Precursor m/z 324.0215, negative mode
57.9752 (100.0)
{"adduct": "[M-H]-", "neutral_mass": "325.0288", "formula": "C13H12ClN3O3S", "groups": "amide; methoxy; benzene ring; pyrimidine; aryl chloride", "smiles": "c1cc(Cl)cc(-c2cc(=O)[nH]c(=S)n2CC(N)=O)c1OC", "instrument": "Orbitrap ID-X", "collision_energy": "20% (normalized)"}
